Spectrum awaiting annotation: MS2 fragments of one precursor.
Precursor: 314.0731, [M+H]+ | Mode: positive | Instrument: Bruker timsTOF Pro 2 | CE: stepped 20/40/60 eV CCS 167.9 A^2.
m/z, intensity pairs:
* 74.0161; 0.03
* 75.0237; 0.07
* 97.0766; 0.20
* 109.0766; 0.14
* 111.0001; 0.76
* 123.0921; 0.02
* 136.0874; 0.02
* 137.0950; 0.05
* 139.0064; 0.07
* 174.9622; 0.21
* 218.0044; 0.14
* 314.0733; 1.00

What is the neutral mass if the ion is [M+H]+? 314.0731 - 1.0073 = 313.0658 Da.
Taking C13H16ClN3O2S from the 64 candidates at 10 ppm (+2.1 ppm error, RDBE 7).
Peak-by-peak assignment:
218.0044 C8H9ClNO2S+, loss of C5H8N2
174.9622 C6H4ClO2S+, loss of C7H13N3
111.0001 C6H4Cl+, loss of C7H13N3O2S
109.0766 C6H9N2+, loss of C7H8ClNO2S
97.0766 C5H9N2+, loss of C8H8ClNO2S
The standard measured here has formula C13H16ClN3O2S and structure Cc1cc(C)n(CCNS(=O)(=O)c2ccc(Cl)cc2)n1.
